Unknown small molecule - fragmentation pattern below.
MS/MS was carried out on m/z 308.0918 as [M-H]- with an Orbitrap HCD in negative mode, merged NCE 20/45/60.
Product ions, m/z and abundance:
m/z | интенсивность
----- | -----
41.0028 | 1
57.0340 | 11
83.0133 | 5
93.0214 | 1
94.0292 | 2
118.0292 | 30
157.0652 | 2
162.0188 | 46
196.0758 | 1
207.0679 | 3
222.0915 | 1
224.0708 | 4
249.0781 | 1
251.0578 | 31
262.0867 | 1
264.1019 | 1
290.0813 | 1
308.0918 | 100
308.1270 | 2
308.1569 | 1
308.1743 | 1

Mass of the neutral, [M-H]- basis: 308.0918 + 1.0073 = 309.0991 Da
26 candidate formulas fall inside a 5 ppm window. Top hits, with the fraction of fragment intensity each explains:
C12H16N5O3P 0.0 ppm, 96%
C11H12FN7O3 +1.7 ppm, 98%
C16H17F2NOS -2.6 ppm, 92%
C18H15NO4 -3.3 ppm, 100%
Fragment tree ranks C18H15NO4 first (-3.3 ppm, RDBE 12).
Formulas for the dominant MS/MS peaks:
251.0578 C15H9NO3-, loss of C3H5O
224.0708 C14H10NO2-, loss of C4H4O2
162.0188 C8H4NO3-, loss of C10H10O
118.0292 C7H4NO-, loss of C11H10O3
57.0340 C3H5O-, loss of C15H9NO3
Q: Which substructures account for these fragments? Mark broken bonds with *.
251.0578 *C(c1ccccc1)c1c(O)c2ncccc2oc1=O
162.0188 *c1c(O)c2ncccc2oc1=O
57.0340 *CC(C)=O
Best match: CC(=O)CC(c1ccccc1)c1c(O)c2ncccc2oc1=O [C18H15NO4]
